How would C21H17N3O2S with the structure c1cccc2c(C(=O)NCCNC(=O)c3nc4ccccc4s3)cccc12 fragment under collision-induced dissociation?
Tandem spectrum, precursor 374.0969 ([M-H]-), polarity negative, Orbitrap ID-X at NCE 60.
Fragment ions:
| m/z | rel. int. |
|---|---|
| 41.9980 | 95 |
| 57.9751 | 182 |
| 134.0061 | 999 |
